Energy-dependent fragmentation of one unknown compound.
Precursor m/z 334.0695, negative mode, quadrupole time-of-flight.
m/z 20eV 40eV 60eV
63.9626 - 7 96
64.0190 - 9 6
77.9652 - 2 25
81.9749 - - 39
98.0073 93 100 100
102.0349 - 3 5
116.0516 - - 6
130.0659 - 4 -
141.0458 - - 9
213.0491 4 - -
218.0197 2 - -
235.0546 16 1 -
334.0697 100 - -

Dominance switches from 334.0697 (C15H16N3O2S2-) to 98.0073 (C4H4NS-) across the collision energy range.
1. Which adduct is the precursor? [M-H]-
2. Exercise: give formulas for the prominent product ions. 235.0546 C11H11N2O2S-, 98.0073 C4H4NS-, 81.9749 C3NS-, 77.9652 NO2S-, 63.9626 O2S-
3. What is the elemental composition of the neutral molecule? C15H17N3O2S2
4. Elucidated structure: Cc1cnc(C(C)(C)NS(=O)(=O)Cc2cccc(C#N)c2)s1
